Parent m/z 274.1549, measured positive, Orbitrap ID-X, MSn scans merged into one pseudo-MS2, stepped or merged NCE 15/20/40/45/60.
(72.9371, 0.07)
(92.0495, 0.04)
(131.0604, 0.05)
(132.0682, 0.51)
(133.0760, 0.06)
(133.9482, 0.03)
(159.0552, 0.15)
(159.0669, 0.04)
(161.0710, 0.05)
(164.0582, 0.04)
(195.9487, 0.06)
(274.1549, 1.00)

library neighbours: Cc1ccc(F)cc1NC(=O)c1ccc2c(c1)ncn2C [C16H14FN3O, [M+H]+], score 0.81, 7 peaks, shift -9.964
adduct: [M+H]+
candidate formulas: C15H19N3O2 (-0.4 ppm), C10H20ClN7 (+2.8 ppm), C10H19F4N3O (+4.4 ppm); 8 CHNOPSFCl formulas within 5 ppm
formula: C15H19N3O2
precursor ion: C15H20N3O2+
fragments: 159.0552 C9H7N2O+, 133.0760 C8H9N2+, 132.0682 C8H8N2+
smiles: CCC1COCCN1C(=O)c1ccc2c(c1)ncn2C
